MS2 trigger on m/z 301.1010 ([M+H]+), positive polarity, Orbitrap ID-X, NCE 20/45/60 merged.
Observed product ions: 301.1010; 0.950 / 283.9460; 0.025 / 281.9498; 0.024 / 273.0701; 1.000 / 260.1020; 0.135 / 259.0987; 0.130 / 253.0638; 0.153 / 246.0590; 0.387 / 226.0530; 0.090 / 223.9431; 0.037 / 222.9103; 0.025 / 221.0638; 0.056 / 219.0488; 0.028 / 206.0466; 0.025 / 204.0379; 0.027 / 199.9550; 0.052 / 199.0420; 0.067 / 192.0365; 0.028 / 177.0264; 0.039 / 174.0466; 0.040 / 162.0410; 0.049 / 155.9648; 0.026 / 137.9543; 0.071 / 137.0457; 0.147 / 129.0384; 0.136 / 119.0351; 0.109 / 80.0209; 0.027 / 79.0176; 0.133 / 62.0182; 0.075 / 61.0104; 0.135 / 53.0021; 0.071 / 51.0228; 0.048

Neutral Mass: 300.0935
Candidate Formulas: C16H13F5 (-0.1 ppm), C14H10F2N6 (+0.7 ppm), C16H16N2O2S (+1.6 ppm), C11H17ClN6S (+4.4 ppm); 23 CHNOPSFCl formulas within 5 ppm
Formula: C14H10F2N6
Fragments: 273.0701 C12H7F2N6+, 253.0638 C12H6FN6+, 246.0590 C11H6F2N5+, 226.0530 C11H5FN5+, 129.0384 C6H5F2N+
Neutral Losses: C2H4 (ethylene) to 273.0701
Smiles: CCn1cnc2c(Nc3cc(F)cc(F)c3)nc(C#N)nc21
Name: Cruzain-IN-1
